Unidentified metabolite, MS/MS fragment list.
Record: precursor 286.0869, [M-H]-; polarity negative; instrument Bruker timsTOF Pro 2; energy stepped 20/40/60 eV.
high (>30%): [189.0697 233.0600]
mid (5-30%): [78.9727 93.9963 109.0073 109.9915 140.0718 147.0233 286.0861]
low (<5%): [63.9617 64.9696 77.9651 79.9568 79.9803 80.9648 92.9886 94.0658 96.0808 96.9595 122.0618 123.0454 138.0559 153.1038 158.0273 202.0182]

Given [M-H]-, one obtains M = 286.0869 + 1.0073 = 287.0942 Da.
Formula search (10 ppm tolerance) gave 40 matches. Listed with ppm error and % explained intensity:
C11H17N3O4S +0.7 ppm, 97%
C10H15FN5O2P -2.0 ppm, 72%
C8H18FN3O5S -3.3 ppm, 94%
Candidate C11H17N3O4S preferred (+0.7 ppm, RDBE 5); candidates such as C8H18FN3O5S achieve the same coverage only with more heteroatom kinds.
Interpreting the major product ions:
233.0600 C8H13N2O4S-, loss of C3H3N
189.0697 C7H13N2O2S-, loss of C4H3NO2
140.0718 C7H10NO2-, loss of C4H6N2O2S
109.0073 CH5N2O2S-, loss of C10H11NO2
93.9963 CH4NO2S-, loss of C10H12N2O2
Pretty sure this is C12(C(=O)O)CC(CN1S(=O)(=O)N(C)CCC#N)C2C - formula checks out as C11H17N3O4S.
